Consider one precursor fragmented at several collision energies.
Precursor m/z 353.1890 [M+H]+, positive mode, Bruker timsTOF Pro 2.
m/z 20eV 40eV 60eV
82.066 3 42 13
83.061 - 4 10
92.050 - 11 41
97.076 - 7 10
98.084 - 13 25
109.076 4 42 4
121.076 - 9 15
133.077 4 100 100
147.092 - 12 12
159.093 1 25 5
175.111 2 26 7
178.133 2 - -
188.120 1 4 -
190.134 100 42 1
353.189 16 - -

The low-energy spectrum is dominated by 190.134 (C11H16N3+), the high-energy spectrum by 133.077 (C8H9N2+).
FORMULA	C19H21FN6
SMILES	c1(F)cccc2c(NCc3cccnc3N3CCN(C)CC3)ncnc12
